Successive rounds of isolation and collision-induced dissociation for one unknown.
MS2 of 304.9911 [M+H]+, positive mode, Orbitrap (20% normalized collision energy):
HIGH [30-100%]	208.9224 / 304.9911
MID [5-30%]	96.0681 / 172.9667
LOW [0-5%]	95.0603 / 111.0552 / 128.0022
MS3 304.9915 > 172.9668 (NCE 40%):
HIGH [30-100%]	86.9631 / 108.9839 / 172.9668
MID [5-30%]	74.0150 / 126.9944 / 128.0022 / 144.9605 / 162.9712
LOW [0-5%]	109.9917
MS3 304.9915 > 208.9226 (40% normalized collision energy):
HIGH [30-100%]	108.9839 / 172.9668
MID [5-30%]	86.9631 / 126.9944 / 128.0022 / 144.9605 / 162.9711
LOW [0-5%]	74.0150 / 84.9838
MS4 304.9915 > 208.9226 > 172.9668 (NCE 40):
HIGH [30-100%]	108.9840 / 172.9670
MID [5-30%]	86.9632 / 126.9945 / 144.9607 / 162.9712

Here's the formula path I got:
C11H11Cl2N2O2S+ -(C5H8N2)-> C6H3Cl2O2S+
Write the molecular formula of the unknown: C11H10Cl2N2O2S. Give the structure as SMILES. O=S(=O)(c1cc(Cl)ccc1Cl)n1nc(C)cc1C.
